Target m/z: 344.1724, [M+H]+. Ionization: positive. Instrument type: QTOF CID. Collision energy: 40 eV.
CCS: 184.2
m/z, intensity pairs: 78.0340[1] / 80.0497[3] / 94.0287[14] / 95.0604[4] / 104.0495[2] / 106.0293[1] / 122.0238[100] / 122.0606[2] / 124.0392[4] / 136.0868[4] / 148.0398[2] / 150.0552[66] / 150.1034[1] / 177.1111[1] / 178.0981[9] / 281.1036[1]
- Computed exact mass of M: 343.1644
- Formula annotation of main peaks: 178.0981 C9H12N3O+, 150.0552 C8H8NO2+, 124.0392 C6H6NO2+, 122.0238 C6H4NO2+, 94.0287 C5H4NO+
- Which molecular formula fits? C17H21N5O3
- Canonical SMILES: CCOc1ncccc1C(=O)NC1CCC(=O)NC1c1ccnn1C
